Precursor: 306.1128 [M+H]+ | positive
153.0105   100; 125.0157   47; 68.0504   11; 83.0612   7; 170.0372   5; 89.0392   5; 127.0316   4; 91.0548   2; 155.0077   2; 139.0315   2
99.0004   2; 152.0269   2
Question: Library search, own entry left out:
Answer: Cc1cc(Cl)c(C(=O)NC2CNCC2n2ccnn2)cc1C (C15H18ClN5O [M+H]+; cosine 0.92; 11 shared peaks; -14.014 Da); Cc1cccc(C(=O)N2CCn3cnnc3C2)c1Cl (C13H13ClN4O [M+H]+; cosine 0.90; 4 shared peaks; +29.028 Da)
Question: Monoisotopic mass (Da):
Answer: 305.1043
Question: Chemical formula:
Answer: C14H16ClN5O
Question: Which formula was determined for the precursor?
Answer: C14H17ClN5O+
Question: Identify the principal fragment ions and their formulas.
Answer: 170.0372 C8H9ClNO+, 153.0105 C8H6ClO+, 127.0316 C7H8Cl+, 125.0157 C7H6Cl+, 89.0392 C7H5+, 83.0612 C4H7N2+, 68.0504 C4H6N+
Question: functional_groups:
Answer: amide; secondary amine; benzene ring; pyrrolidine; aryl chloride
Question: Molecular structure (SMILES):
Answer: Cc1cccc(C(=O)NC2CNCC2n2ccnn2)c1Cl
Question: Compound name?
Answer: 2-chloro-3-methyl-N-[(3R,4S)-4-(1H-1,2,3-triazol-1-yl)pyrrolidin-3-yl]benzamide
Question: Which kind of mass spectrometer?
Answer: Bruker timsTOF Pro 2
Question: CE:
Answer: 40 eV
